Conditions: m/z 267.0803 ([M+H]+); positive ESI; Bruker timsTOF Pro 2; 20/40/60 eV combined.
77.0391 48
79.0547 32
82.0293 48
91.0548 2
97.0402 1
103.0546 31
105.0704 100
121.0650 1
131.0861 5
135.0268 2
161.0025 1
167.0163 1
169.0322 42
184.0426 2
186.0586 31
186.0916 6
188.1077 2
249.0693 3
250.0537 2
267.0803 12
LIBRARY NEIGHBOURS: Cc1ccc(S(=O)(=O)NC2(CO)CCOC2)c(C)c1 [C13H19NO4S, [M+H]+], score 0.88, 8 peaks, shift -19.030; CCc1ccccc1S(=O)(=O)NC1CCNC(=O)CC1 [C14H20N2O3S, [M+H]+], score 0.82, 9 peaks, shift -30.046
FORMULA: C12H14N2O3S
FRAGMENTS: 105.0704 C8H9+, 82.0293 C4H4NO+, 77.0391 C6H5+
DIAGNOSTIC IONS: 77.0391 = phenyl
RDBE: 7
SMILES: CCc1ccccc1S(=O)(=O)NCc1cocn1
